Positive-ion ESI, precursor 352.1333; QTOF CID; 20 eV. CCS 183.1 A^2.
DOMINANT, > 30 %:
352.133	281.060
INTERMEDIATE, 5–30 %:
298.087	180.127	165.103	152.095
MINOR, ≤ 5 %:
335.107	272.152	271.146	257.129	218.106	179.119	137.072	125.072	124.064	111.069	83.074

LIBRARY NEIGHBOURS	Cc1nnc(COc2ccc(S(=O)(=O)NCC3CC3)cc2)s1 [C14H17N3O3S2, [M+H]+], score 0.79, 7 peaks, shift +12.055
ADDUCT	[M+H]+
NEUTRAL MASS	351.1253
CANDIDATE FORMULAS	C16H21N3O4S (+2.1 ppm), C19H17F4NO (+4.0 ppm), C10H23F2N3O6S (-4.4 ppm); 75 CHNOPSFCl formulas within 10 ppm
FORMULA	C16H21N3O4S
SMILES	CC(C)c1nnc(COc2ccccc2S(=O)(=O)NCC2CC2)o1
